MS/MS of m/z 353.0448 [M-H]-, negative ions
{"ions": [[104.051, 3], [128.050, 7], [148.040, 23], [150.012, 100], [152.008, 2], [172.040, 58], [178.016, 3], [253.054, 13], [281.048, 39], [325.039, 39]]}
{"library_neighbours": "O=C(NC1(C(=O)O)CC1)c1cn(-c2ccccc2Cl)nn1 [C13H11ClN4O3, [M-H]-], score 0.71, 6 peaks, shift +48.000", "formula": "C17H11ClN4O3", "precursor_ion": "C17H10ClN4O3-", "smiles": "O=C(Nc1ccc2c(c1)C(=O)OC2)c1cn(-c2cccc(Cl)c2)nn1", "name": "1-(3-chlorophenyl)-N-(3-oxo-1,3-dihydro-2-benzofuran-5-yl)-1H-1,2,3-triazole-4-carboxamide", "instrument": "Bruker timsTOF Pro 2", "collision_energy": "20 eV", "ccs": "187.0"}
